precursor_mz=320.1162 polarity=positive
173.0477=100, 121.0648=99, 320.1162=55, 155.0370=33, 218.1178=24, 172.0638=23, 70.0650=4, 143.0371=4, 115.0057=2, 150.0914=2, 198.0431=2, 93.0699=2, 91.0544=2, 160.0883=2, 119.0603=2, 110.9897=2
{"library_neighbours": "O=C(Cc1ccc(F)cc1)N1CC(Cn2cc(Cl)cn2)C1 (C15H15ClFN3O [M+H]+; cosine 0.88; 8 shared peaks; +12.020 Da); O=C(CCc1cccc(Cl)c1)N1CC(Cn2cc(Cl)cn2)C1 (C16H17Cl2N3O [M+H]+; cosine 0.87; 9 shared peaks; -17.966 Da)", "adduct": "[M+H]+", "candidate_formulas": "C16H18ClN3O2 (+0.5 ppm), C8H22ClN5O4S (+2.6 ppm), C14H22FNO2S2 (+4.2 ppm), C8H16F3N5O5 (-4.5 ppm), C11H18ClF4N3O (+4.6 ppm); 24 CHNOPSFCl formulas within 5 ppm", "formula": "C16H18ClN3O2", "fragments": "218.1178 C13H16NO2+, 155.0370 C7H8ClN2+, 121.0648 C8H9O+", "diagnostic_ions": "91.0544 = benzyl/tropylium", "smiles": "COc1ccccc1CC(=O)N1CC(Cn2cc(Cl)cn2)C1", "instrument": "Orbitrap ID-X", "collision_energy": "NCE 30%"}
